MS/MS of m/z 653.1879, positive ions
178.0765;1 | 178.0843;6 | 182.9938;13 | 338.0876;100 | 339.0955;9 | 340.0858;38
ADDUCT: [2M+Na]+
NEUTRAL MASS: 315.0986
FORMULA: C13H18ClN3O4
FRAGMENTS: 338.0876 C13H18ClN3NaO4+, 178.0843 C8H13NNaO2+
SMILES: Cn1cc(Cl)c(C(=O)N(CCC(=O)O)C2CCOCC2)n1
NAME: 3-[1-(4-chloro-1-methyl-1H-pyrazol-3-yl)-N-(oxan-4-yl)formamido]propanoic acid
INSTRUMENT: Bruker timsTOF Pro 2
COLLISION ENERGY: 40 eV
CCS: 244.5
